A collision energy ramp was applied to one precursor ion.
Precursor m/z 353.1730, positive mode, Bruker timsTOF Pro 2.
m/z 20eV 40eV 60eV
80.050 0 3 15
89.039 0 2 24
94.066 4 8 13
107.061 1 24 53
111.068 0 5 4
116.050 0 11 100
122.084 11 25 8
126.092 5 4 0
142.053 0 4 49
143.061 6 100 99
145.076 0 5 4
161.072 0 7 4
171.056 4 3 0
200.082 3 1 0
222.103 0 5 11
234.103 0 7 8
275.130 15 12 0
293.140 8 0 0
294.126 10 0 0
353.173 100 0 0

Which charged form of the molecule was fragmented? [M+H]+
Major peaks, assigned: 222.103 C14H12N3+, 143.061 C9H7N2+, 142.053 C9H6N2+, 122.084 C7H10N2+, 107.061 C6H7N2+, 80.050 C5H6N+
Deduce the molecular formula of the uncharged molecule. C18H20N6O2
Molecular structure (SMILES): COC1CN(C(=O)c2cc(-n3cccc3)ccn2)CC1c1cn(C)nn1
